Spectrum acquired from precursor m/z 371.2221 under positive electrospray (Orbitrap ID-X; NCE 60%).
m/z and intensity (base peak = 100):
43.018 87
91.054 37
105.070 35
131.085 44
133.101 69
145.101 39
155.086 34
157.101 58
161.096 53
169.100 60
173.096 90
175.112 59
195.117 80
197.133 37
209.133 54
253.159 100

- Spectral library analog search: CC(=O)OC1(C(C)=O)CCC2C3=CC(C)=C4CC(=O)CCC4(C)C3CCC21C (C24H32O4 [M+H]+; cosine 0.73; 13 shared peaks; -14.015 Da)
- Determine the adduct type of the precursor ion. [M+H]+
- Best-fit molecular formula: C23H30O4
- Which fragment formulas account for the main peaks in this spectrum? 253.159 C18H21O+, 209.133 C16H17+, 195.117 C15H15+, 175.112 C12H15O+, 173.096 C12H13O+, 157.101 C12H13+, 133.101 C10H13+, 43.018 C2H3O+
